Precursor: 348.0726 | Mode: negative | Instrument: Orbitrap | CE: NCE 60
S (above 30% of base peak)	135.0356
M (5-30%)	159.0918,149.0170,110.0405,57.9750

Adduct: [M+Cl]-
Neutral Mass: 313.1049
Formula: C17H16FN3S
Smiles: Fc1ccccc1NC(=S)NCCc1c[nH]c2ccccc12
Name: 1-(2-fluorophenyl)-3-[2-(1H-indol-3-yl)ethyl]thiourea
